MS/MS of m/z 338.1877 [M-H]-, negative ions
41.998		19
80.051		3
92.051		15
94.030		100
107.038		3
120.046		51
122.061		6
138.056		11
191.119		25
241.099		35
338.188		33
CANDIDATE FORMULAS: C20H25N3O2 (+0.9 ppm), C13H25N9S (-1.1 ppm), C14H31Cl2N5 (-2.0 ppm), C12H29N5O4S (+2.8 ppm); 15 CHNOPSFCl formulas within 5 ppm
FORMULA: C20H25N3O2
FRAGMENTS: 241.099 C14H13N2O2-, 191.119 C11H15N2O-, 120.046 C7H6NO-, 94.030 C5H4NO-, 41.998 CNO-
NAME: N-(4-ETHYLPHENYL)-6-OXO-1-[2-(PYRROLIDIN-1-YL)ETHYL]-1,6-DIHYDROPYRIDINE-3-CARBOXAMIDE
SMILES: CCc1ccc(NC(=O)c2ccc(=O)n(CCN3CCCC3)c2)cc1
INSTRUMENT: Orbitrap ID-X
COLLISION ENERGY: NCE 45
